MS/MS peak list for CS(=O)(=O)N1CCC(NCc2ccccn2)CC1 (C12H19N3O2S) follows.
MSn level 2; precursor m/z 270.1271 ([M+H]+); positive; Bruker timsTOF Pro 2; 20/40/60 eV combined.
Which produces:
80.050 = 2.1 C5H6N+, 82.065 = 4.0 C5H8N+, 83.073 = 4.2 C5H9N+, 84.081 = 47.2 C5H10N+, 92.050 = 21.9 C6H6N+, 108.012 = 9.8 C2H6NO2S+, 109.076 = 15.7 C6H9N2+, 121.077 = 13.8 C7H9N2+, 162.059 = 22.4 C6H12NO2S+, 270.128 = 100.0 C12H20N3O2S+
Collision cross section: 154.4
